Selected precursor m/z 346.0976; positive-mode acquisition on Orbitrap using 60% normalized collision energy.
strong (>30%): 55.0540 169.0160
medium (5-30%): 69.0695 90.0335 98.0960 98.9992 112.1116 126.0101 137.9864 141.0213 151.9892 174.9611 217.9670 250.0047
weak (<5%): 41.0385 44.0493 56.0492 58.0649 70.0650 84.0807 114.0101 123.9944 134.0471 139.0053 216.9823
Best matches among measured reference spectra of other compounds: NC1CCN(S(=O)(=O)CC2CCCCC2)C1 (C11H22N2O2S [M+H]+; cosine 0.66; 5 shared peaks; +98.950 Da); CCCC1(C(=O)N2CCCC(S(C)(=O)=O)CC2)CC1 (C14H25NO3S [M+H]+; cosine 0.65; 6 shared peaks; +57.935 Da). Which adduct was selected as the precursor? [M+H]+. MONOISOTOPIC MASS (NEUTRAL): 345.0914. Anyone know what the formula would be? C14H20ClN3O3S. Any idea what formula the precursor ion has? C14H21ClN3O3S+. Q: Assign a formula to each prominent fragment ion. 217.9670 C7H5ClNO3S+; 169.0160 C7H6ClN2O+; 151.9892 C7H3ClNO+; 126.0101 C6H5ClN+; 112.1116 C7H14N+; 98.0960 C6H12N+; 69.0695 C5H9+; 55.0540 C4H7+. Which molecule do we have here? clopamide. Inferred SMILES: S(N)(=O)(=O)c1cc(C(=O)NN2C(C)CCCC2C)ccc1Cl.
